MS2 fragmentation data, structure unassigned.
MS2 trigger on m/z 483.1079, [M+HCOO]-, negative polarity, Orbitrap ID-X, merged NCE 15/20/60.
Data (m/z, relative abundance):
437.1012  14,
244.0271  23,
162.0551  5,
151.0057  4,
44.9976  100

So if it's [M+HCOO]-, the molecule itself is 483.1079 - 44.9982 = 438.1097 Da.
Formula: C22H19ClN4O4, +0.5 ppm, RDBE 15 (one of 143 candidates at 5 ppm).
Assign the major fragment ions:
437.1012 C22H18ClN4O4-, loss of formic acid from the adduct (CH2O2)
244.0271 C12H7ClN3O-, loss of C11H13NO5
Give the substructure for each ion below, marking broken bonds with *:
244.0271 *Nc1ccc(Cl)c(-c2nc3ncccc3o2)c1
The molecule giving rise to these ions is COc1cc(CNc2ccc(Cl)c(-c3nc4ncccc4o3)c2)ccc1OCC(N)=O (C22H19ClN4O4).
